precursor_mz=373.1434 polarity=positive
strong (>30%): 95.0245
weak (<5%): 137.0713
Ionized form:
[M+H]+
Q: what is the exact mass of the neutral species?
372.1353
Neutral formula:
C19H21ClN4O2
Deduced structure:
CC(C)n1cc(C(=O)N2CCC(c3nc4cc(Cl)ccc4o3)CC2)cn1
MS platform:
Bruker timsTOF Pro 2
CE:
60 eV
Collision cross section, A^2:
192.8
